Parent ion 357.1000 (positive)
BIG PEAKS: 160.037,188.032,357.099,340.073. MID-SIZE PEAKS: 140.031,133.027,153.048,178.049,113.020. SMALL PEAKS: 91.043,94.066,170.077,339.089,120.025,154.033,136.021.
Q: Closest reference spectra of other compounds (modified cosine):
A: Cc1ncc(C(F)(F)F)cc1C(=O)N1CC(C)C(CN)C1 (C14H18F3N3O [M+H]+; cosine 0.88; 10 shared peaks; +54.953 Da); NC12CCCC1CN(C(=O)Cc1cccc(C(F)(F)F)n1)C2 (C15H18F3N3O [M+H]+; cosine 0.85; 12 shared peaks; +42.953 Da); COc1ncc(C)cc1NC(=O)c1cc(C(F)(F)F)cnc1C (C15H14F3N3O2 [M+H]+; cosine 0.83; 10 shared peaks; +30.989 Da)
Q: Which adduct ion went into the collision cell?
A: [M+H]+
Q: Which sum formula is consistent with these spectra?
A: C15H15F3N4OS
Q: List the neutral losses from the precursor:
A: H3N (ammonia) to 340.073, H2O (water) to 339.089
Q: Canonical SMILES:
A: Cc1ncc(C(F)(F)F)cc1C(=O)Nc1nc2c(s1)CC(N)CC2
Q: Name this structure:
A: N-[(6S)-6-amino-4,5,6,7-tetrahydro-1,3-benzothiazol-2-yl]-2-methyl-5-(trifluoromethyl)pyridine-3-carboxamide
Q: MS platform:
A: Bruker timsTOF Pro 2
Q: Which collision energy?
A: 20/40/60 eV combined
Q: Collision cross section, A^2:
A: 184.3
